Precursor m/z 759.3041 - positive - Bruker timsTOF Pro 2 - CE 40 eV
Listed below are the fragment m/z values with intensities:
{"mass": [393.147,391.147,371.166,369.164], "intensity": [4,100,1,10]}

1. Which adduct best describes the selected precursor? [2M+Na]+
2. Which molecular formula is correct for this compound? C18H25FN2O3S
